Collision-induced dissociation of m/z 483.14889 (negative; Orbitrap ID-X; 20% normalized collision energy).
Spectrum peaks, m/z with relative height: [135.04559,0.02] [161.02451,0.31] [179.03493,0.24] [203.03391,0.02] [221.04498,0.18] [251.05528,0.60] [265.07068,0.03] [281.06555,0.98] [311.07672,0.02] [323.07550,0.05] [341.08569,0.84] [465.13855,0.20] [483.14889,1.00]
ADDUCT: [M-H]-
FORMULA: C22H28O12
FRAGMENTS: 465.13855 C22H25O11-; 341.08569 C15H17O9-; 323.07550 C15H15O8-; 281.06555 C13H13O7-; 251.05528 C12H11O6-; 221.04498 C11H9O5-; 179.03493 C9H7O4-; 161.02451 C9H5O3-
NEUTRAL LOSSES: H2O (water) to 465.13855
CLASS: Phenylpropanoids and polyketides > Cinnamic acids and derivatives > Hydroxycinnamic acids and derivatives
GROUPS: ester; lactone; phenol; alcohol; glycoside; benzene ring
SMILES: CC(COC1OC(COC(=O)C=Cc2ccc(O)c(O)c2)C(O)C(O)C1O)C1(O)COC(=O)C1
